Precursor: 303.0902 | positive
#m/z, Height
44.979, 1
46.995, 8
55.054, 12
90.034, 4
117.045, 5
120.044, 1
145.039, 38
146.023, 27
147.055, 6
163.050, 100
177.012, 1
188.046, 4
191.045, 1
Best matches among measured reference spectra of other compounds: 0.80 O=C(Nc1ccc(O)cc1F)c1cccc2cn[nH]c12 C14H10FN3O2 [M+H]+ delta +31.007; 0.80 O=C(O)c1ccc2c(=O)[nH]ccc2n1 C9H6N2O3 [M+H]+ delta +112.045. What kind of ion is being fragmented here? [M+H]+. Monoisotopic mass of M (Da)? 302.0837. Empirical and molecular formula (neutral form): C14H14N4O2S. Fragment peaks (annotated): 55.054 C4H7+; 46.995 CH3S+. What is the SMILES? CCCCSc1nc(=O)c2nc3ccccc3c(=O)n2[nH]1. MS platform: Orbitrap ID-X. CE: NCE 60.
